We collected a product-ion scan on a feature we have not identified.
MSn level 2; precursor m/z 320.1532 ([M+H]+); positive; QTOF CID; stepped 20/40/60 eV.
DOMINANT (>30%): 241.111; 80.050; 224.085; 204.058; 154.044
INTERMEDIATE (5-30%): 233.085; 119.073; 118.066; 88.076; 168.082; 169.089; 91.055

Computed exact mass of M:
319.1451
Anyone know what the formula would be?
C17H22ClN3O
In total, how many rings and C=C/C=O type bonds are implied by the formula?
8
SMILES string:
Clc1ccccc1C(CNCc1cc[nH]c1)N1CCOCC1
